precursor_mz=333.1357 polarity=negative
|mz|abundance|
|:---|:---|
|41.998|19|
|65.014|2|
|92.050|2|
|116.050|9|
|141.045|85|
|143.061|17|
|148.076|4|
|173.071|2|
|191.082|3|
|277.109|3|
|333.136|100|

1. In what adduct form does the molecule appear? [M-H]-
2. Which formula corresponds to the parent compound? C19H18N4O2
3. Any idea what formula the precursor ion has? C19H17N4O2-
4. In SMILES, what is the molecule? CCC(=O)Nc1ccc(C(=O)NN=Cc2c[nH]c3ccccc23)cc1
5. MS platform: Orbitrap ID-X
6. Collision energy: merged NCE 20/45/60
